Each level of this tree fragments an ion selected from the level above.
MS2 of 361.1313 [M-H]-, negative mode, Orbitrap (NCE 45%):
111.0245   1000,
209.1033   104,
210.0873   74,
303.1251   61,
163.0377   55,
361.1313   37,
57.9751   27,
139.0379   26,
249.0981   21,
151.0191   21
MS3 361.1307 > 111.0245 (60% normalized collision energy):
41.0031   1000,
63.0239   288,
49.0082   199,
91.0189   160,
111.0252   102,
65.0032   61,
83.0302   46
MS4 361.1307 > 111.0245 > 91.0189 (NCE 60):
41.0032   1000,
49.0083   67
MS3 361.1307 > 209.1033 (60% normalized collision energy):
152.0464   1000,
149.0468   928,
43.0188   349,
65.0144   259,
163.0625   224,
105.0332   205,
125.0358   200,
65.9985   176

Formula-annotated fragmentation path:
C17H18FN4O4- -(C8H5FO2)-> C9H13N4O2-
{"formula": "C17H19FN4O4", "smiles": "Cn1ncc(NC(=O)COc2ccc(F)cc2)c(N2CCOCC2)c1=O"}
